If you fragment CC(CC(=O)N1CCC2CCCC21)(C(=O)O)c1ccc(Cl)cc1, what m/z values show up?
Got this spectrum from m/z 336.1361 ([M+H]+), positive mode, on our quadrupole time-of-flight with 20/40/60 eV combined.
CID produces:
BEGIN PEAKS
• 67.0550 -- 8 [C5H7+]
• 77.0391 -- 3 [C6H5+]
• 81.0705 -- 7 [C6H9+]
• 91.0549 -- 3 [C7H7+]
• 93.0705 -- 12 [C7H9+]
• 95.0860 -- 72 [C7H11+]
• 109.0653 -- 7 [C7H9O+]
• 110.0969 -- 8 [C7H12N+]
• 112.1124 -- 5 [C7H14N+]
• 138.0918 -- 100 [C8H12NO+]
• 155.0260 -- 5 [C8H8ClO+]
• 224.0479 -- 5 [C11H11ClNO2+]
• 290.1315 -- 22 [C17H21ClNO+]
• 318.1261 -- 82 [C18H21ClNO2+]
• 336.1370 -- 37 [C18H23ClNO3+]
END PEAKS
